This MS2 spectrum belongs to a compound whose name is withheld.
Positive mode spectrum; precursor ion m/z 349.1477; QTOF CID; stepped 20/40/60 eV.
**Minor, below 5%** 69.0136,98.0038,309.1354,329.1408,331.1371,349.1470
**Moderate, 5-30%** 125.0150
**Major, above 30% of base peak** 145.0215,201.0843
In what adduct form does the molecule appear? [M+H]+
Which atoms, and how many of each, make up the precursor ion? C17H19F2N4O2+
Best-fit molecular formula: C17H18F2N4O2
How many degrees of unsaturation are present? 10
Groups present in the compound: amide, lactam, benzene ring, pyrazole
What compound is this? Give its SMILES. CC(C)Cn1ncc(C(=O)Nc2cccc3c2C(=O)NC3)c1C(F)F
